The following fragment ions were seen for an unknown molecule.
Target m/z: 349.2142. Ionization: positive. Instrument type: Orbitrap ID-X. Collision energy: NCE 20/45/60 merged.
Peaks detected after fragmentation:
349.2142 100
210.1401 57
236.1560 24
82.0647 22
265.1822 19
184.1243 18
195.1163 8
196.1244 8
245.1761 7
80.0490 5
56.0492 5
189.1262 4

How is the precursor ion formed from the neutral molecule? [M+H]+. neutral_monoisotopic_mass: 348.2074. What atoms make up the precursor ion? C17H26FN6O+. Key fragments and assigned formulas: 265.1822 C14H22FN4+; 236.1560 C13H19FN3+; 210.1401 C11H17FN3+; 184.1243 C9H15FN3+; 82.0647 C5H8N+. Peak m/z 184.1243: C9H15FN3+. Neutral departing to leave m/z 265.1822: C3H4N2O. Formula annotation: C17H25FN6O. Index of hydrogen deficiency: 8. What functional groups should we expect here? tertiary amine, piperazine, pyrimidine, aryl fluoride. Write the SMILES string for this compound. Cc1nc(CN2CCN(c3nc(C(C)(C)C)nc(C)c3F)CC2)no1.
